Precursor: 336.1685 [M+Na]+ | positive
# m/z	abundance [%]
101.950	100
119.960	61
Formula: C18H23N3O2
Rdbe: 9
Instrument: Orbitrap ID-X
Collision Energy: NCE 60
